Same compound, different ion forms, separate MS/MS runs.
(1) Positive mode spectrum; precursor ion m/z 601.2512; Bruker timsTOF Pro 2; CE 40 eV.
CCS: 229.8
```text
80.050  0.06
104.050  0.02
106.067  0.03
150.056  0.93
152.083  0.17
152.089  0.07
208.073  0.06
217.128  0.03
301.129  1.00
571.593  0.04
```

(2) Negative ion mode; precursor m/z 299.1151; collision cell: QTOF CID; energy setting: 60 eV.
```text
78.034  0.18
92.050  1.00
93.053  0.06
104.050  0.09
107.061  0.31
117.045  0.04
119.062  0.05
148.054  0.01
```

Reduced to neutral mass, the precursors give 300.1220 from 601.2512 as [2M+H]+; 300.1224 from 299.1151 as [M-H]-.
- Neutral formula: C15H16N4O3
- Which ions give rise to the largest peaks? from the [M-H]- precursor, 119.062 C7H7N2-; 107.061 C6H7N2-; 104.050 C7H6N-; 92.050 C6H6N-; 78.034 C5H4N-
- SMILES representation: Cc1ncc(C(=O)NC(Cc2ccncc2)C(=O)O)c(C)n1
